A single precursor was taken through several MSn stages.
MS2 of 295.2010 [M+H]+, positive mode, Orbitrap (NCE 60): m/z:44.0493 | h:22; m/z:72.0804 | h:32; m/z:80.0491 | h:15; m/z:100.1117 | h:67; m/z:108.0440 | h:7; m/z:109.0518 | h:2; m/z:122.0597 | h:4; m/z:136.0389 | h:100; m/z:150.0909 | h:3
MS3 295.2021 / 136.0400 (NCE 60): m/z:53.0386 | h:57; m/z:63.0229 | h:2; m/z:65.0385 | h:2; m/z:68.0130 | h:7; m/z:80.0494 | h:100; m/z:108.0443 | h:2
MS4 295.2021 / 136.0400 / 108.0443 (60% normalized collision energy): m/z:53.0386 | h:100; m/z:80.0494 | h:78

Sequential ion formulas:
C16H27N2O3+, minus C9H21NO gives C7H6NO2+, minus CO gives C6H6NO+
{"formula": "C16H26N2O3", "name": "Propoxycaine", "smiles": "CCCOc1cc(N)ccc1C(=O)OCCN(CC)CC"}
